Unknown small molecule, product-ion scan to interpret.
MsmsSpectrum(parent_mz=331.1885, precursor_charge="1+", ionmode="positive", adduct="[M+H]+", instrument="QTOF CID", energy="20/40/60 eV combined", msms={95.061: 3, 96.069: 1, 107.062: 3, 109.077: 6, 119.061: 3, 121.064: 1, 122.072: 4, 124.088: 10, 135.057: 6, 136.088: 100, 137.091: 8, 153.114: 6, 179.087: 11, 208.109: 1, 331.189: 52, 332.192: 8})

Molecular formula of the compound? C16H22N6O2
Candidate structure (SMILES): c1(C(=O)NCc2cnc(N(C)C)nc2)n[nH]c2c1CC(C)OC2C
